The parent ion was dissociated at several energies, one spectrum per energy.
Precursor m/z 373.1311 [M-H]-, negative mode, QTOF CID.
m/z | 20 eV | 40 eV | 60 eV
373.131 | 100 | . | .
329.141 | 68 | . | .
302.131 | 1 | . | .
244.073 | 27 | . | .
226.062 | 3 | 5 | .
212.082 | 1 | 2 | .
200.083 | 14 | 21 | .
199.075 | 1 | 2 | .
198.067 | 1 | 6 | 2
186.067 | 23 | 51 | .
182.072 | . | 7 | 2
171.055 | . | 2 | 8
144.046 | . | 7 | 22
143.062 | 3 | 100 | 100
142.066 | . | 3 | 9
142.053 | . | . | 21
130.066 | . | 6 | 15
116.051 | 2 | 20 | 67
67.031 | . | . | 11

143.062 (C9H7N2-) becomes the base peak at high energy, while 373.131 (C21H17N4O3-) holds that role at low energy.
fragments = 329.141 C20H17N4O-; 244.073 C12H10N3O3-; 200.083 C11H10N3O-; 186.067 C10H8N3O-; 144.046 C9H6NO-; 143.062 C9H7N2-; 130.066 C9H8N-; 116.051 C8H6N-
formula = C21H18N4O3
smiles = O=C(NC(Cc1c[nH]c2ccccc12)C(=O)O)c1ccc(-n2cccn2)cc1
